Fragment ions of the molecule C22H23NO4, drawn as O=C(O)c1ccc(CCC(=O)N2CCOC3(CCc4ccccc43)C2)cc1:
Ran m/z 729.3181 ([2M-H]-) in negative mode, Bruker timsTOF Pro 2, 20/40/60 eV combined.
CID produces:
Intense	364.156 [C22H22NO4-]
Moderate	190.087 [C11H12NO2-]
Faint	103.055 [C8H7-] 192.101 193.105
Ion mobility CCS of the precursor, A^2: 258.7
